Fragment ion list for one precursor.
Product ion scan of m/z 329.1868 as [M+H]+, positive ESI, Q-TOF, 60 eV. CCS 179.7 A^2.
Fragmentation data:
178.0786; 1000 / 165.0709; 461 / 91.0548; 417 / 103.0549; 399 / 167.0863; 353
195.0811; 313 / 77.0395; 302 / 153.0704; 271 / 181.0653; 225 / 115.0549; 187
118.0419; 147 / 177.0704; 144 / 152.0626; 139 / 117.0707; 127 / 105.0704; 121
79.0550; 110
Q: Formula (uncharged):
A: C19H24N2O3
Q: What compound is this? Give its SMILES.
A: COc1cccc(CC(NC(=O)NCC(C)O)c2ccccc2)c1
